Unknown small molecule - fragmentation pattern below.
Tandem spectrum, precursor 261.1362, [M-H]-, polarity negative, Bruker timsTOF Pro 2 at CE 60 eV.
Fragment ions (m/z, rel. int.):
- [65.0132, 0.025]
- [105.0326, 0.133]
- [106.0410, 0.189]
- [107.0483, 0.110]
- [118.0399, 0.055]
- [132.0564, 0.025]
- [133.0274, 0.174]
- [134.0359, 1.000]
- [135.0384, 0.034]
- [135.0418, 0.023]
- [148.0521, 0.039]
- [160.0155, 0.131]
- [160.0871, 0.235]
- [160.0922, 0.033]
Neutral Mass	262.1430
Precursor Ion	C13H17N4O2-
Formula	C13H18N4O2
Rdbe	7
Smiles	CC(=O)N(C)c1ccc(NC(=O)N2CCCC2)cn1
